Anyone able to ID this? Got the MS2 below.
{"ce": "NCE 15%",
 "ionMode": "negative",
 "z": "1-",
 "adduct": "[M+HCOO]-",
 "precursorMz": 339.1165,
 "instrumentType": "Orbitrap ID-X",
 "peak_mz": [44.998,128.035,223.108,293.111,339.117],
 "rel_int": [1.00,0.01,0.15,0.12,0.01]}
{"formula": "C12H17F3N2O3", "smiles": "CC1(C)CN(C(=O)C2CCC(=O)N2)CC(C(F)(F)F)O1"}
